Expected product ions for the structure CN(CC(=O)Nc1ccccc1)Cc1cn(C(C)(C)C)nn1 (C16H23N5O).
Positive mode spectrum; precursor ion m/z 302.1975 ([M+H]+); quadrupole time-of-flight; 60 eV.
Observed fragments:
productMz:77.0400 | intensity:48 | label:C6H5+
productMz:80.0500 | intensity:24
productMz:82.0405 | intensity:87 | label:C3H4N3+
productMz:82.0529 | intensity:20 | label:C4H6N2+
productMz:82.0658 | intensity:34
productMz:94.0656 | intensity:50 | label:C6H8N+
productMz:95.0607 | intensity:17 | label:C5H7N2+
productMz:95.0730 | intensity:14
productMz:96.0695 | intensity:19
productMz:97.0769 | intensity:100
productMz:106.0655 | intensity:92 | label:C7H8N+
productMz:118.0653 | intensity:15 | label:C8H8N+
